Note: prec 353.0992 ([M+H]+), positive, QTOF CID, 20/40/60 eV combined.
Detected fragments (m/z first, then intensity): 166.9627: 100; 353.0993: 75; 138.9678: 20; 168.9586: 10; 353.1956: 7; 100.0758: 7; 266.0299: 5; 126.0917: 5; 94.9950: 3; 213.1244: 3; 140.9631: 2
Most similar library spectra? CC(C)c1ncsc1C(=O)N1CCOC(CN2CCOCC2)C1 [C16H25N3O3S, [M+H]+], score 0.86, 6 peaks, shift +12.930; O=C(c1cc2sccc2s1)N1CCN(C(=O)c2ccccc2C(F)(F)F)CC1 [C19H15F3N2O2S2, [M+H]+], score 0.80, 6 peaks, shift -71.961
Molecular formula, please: C16H20N2O3S2
What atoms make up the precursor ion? C16H21N2O3S2+
Major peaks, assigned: 266.0299 C12H12NO2S2+, 166.9627 C7H3OS2+, 138.9678 C6H3S2+, 126.0917 C7H12NO+, 100.0758 C5H10NO+
List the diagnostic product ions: 100.0758 = methylene-morpholinium
Identify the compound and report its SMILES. O=C(c1cc2sccc2s1)N1CCOC(CN2CCOCC2)C1
What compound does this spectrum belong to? 2-[(morpholin-4-yl)methyl]-4-{thieno[3,2-b]thiophene-2-carbonyl}morpholine
